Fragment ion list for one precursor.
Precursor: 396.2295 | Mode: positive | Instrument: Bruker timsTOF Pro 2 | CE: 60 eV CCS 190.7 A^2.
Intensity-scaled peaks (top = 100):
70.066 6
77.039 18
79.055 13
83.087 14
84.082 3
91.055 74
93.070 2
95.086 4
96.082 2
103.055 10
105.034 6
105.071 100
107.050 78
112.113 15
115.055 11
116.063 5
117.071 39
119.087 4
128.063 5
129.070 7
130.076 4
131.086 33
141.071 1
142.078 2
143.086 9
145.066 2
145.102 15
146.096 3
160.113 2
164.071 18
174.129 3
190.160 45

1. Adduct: [M+H]+
2. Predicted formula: C23H29N3O3
3. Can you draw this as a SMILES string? CC1(c2ccccc2)CCCN(C(=O)NCc2cccc(OCC(N)=O)c2)CC1
